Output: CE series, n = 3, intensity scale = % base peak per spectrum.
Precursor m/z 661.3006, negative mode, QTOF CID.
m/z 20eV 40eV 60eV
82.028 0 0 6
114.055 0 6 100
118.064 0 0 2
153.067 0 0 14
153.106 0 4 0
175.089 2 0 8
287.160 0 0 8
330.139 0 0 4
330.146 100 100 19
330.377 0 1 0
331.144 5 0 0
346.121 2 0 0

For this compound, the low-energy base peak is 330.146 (C17H20N3O4-) and the high-energy base peak is 114.055 (C5H8NO2-).
Q: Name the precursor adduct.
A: [2M-H]-
Q: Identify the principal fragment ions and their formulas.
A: 330.146 C17H20N3O4-, 153.067 C7H9N2O2-, 114.055 C5H8NO2-
Q: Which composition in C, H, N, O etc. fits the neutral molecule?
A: C17H21N3O4
Q: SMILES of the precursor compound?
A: O=C(O)C1CCCN1C(=O)CN1CCC(c2ccccc2)NC1=O
